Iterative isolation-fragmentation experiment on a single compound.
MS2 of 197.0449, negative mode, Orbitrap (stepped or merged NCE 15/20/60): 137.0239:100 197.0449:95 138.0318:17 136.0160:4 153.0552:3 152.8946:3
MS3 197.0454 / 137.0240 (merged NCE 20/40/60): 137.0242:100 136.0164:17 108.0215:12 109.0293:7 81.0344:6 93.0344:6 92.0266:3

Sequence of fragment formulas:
C9H9O5-, minus C2H4O2 gives C7H5O3-
Q: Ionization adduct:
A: [M-H]-
Q: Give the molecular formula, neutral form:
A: C9H10O5
Q: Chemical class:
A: Methoxyphenols
Q: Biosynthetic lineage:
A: Shikimates and Phenylpropanoids / Phenylpropanoids (C6-C3)
Q: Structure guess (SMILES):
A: COc1cc(C(O)C(=O)O)ccc1O
Q: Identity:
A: Vanillylmandelic acid
Q: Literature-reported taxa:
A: Homo sapiens
